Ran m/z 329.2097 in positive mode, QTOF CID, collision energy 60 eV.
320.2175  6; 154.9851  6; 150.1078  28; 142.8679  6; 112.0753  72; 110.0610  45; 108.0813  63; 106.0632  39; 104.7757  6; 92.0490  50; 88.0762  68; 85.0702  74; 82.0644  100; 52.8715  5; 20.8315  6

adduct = [M+H]+
formula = C17H24N6O
precursor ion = C17H25N6O+
fragments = 112.0753 C6H10NO+; 110.0610 C6H8NO+; 108.0813 C7H10N+; 92.0490 C6H6N+; 82.0644 C5H8N+
name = 4-(dimethylamino)-N-{1-[(pyridin-2-yl)methyl]-1H-pyrazol-4-yl}piperidine-1-carboxamide
smiles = CN(C)C1CCN(C(=O)Nc2cnn(Cc3ccccn3)c2)CC1
